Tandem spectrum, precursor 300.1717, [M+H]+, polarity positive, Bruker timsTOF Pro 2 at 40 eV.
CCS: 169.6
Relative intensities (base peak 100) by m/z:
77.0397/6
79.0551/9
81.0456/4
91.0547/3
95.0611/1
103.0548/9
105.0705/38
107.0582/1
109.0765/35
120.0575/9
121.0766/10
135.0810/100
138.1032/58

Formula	C17H21N3O2
Groups	amide, methoxy, benzene ring, pyrrolidine, pyrazole
Smiles	COc1cccc(C(C)C(=O)N2CCC(c3ccn[nH]3)C2)c1
Name	2-(3-methoxyphenyl)-1-[3-(1H-pyrazol-5-yl)pyrrolidin-1-yl]propan-1-one
